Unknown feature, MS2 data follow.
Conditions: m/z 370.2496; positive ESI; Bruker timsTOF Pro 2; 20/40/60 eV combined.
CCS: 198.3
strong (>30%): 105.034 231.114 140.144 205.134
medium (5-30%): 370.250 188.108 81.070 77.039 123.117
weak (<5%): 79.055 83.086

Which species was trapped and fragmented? [M+H]+. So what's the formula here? C22H31N3O2. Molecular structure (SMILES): O=C(NC1CCN(C(=O)c2ccccc2)CC1)NC1CC1C1CCCCC1.
